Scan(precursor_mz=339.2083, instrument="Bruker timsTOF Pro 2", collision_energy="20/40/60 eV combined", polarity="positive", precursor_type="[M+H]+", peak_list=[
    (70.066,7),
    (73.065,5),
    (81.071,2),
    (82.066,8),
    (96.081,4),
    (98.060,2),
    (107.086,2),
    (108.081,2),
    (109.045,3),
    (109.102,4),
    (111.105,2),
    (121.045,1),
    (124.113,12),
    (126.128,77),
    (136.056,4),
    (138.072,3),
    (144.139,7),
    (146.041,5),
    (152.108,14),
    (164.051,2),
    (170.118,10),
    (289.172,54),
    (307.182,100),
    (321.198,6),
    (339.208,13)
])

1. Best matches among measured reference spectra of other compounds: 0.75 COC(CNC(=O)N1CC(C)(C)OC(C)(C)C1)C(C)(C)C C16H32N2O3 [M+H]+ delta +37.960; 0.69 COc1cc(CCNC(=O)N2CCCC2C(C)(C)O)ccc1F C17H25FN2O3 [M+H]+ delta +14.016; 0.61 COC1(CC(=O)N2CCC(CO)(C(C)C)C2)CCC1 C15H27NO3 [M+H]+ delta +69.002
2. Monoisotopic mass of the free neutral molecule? 338.2006
3. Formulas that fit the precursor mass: C18H27FN2O3 (+1.3 ppm), C14H26N8S (+2.7 ppm), C16H32FO4P (-3.6 ppm), C16H24F2N6 (-6.0 ppm), C15H31FN2O3S (-8.6 ppm); 28 CHNOPSFCl formulas within 10 ppm
4. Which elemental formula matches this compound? C18H27FN2O3
5. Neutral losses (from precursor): CH4O (methanol) to 307.182
6. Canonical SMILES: COC(CNC(=O)N1CC(C)(C)OC(C)(C)C1)c1ccc(F)cc1
